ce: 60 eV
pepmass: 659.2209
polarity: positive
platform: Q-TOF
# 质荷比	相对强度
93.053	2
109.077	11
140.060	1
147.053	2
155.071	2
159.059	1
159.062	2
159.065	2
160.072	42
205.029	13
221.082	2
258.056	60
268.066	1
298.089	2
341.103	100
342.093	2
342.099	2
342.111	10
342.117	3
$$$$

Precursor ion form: [2M+Na]+
Elemental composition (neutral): C15H18N4O2S
What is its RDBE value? 9
Chemical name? 1-cyclopropyl-5-[1-(2,3-dihydro-1H-indene-5-sulfonyl)ethyl]-1H-1,2,3,4-tetrazole
Proposed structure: O=S(=O)(c1ccc2c(c1)CCC2)C(C)c1nnnn1C1CC1
